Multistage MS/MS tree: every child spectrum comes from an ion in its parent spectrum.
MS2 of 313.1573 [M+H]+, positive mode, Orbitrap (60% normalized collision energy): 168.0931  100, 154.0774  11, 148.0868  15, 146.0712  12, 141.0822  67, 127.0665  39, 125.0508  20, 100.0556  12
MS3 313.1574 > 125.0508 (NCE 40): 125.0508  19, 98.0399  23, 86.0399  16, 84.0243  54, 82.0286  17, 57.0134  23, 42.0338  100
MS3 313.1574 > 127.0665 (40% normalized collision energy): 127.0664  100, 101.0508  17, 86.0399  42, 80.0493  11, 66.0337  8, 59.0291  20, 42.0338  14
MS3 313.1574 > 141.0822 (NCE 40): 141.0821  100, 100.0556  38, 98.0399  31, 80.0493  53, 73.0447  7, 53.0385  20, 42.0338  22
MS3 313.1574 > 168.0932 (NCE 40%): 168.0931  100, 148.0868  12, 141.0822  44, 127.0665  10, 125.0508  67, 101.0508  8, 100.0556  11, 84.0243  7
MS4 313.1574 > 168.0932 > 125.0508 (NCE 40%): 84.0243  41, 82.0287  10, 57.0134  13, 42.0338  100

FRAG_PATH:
C16H18FN6+ -(C10H12N4)-> C6H6FN2+
C16H18FN6+ -(C10H10N4)-> C6H8FN2+
C16H18FN6+ -(C8H7N3)-> C8H11FN3+ -(C2H5N)-> C6H6FN2+
1. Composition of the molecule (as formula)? C16H17FN6
2. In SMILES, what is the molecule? Cc1nc(C)c(F)c(N2CCN(c3ccc(C#N)nc3)CC2)n1
